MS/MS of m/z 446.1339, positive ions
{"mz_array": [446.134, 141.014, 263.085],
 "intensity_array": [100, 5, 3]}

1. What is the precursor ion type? [M+H]+
2. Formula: C22H21F2N3O3S
3. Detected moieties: amide, sulfonamide, benzene ring, aryl fluoride
4. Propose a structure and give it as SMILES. CC1=C(c2ccccc2)S(=O)(=O)N=C1N1CCCN(C(=O)c2cc(F)cc(F)c2)CC1
5. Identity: (3,5-DIFLUOROPHENYL)[4-(4-METHYL-1,1-DIOXIDO-5-PHENYL-3-ISOTHIAZOLYL)-1,4-DIAZEPAN-1-YL]METHANONE
6. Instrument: Orbitrap ID-X
7. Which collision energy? 20% (normalized)
